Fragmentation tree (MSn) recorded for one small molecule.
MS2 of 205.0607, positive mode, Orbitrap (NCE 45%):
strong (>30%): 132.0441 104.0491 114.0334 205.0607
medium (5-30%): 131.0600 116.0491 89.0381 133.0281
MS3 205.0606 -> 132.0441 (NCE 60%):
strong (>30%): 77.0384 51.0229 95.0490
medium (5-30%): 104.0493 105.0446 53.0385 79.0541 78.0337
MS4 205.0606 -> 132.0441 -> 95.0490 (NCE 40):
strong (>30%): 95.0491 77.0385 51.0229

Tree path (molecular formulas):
C10H9N2O3+ -(C2H3NO2)-> C8H6NO+
- What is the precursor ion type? [M+H]+
- Give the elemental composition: C10H8N2O3
- Inferred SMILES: C1(c2ccccc2)C(=O)NN=C1C(=O)O
